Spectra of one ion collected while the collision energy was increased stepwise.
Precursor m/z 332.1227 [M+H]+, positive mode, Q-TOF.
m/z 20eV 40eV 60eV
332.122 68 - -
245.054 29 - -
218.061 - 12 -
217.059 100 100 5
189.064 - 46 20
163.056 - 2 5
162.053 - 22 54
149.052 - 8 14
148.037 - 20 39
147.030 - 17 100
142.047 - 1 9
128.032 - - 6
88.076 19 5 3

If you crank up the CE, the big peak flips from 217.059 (C9H8F3N2O+) to 147.030 (C6H4F3N+).
Q: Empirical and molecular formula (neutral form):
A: C14H16F3N3O3
Q: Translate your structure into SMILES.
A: CC(NC(=O)c1ccncc1C(F)(F)F)C(=O)N1CCOCC1
